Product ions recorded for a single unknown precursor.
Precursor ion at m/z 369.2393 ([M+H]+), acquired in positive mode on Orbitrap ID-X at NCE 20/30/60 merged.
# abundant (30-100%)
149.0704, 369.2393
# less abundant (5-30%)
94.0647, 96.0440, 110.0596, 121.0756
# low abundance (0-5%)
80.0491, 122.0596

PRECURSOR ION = C20H29N6O+
FRAGMENTS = 149.0704 C8H9N2O+, 121.0756 C7H9N2+, 96.0440 C5H6NO+
FORMULA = C20H28N6O
GROUPS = amide; aniline nitrogen; pyridine; piperazine; pyrimidine
NAME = N,N-dimethyl-3-{4-[6-methyl-2-(propan-2-yl)pyrimidin-4-yl]piperazine-1-carbonyl}pyridin-2-amine
SMILES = Cc1cc(N2CCN(C(=O)c3cccnc3N(C)C)CC2)nc(C(C)C)n1
